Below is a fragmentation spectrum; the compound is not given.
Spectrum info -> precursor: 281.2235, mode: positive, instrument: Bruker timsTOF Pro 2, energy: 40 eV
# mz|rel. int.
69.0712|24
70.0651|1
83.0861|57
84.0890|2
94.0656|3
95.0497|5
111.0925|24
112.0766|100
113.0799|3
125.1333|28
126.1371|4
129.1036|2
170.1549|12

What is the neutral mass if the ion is [M+H]+? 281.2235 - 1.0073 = 280.2162 Da.
6 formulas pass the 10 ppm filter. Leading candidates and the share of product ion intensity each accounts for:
C9H28N8S +1.6 ppm, 32%
C16H28N2O2 +4.1 ppm, 87%
C11H29ClN6 +7.1 ppm, 0%
C11H26F2N6 -8.8 ppm, 32%
C9H25FN8O +9.6 ppm, 33%
C9H25FN8O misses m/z 170.1549; C16H28N2O2 gets it as C10H20NO+.
Chosen: C16H28N2O2. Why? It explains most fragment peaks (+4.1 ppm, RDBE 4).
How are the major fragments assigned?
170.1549 C10H20NO+, loss of C6H9NO
125.1333 C9H17+, loss of C7H12N2O2
112.0766 C6H10NO+, loss of C10H19NO
111.0925 C6H11N2+, loss of C10H18O2
95.0497 C6H7O+, loss of C10H22N2O
83.0861 C6H11+, loss of C10H18N2O2
69.0712 C5H9+, loss of C11H20N2O2
Q: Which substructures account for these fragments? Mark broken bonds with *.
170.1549 *NC(=O)C1CC(C)CC(C)(C)C1
125.1333 *C1CC(C)CC(C)(C)C1
112.0766 *CC1(CC(N)=O)CC1
95.0497 *CC1(CC(*)=O)CC1
Everything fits CC1CC(C(=O)NCC2(CC(N)=O)CC2)CC(C)(C)C1, a C16H28N2O2 molecule.
